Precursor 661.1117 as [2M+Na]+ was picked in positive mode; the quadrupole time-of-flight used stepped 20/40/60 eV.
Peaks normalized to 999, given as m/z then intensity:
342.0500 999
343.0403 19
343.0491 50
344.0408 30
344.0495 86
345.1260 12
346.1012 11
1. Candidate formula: C12H12F3N3O2S
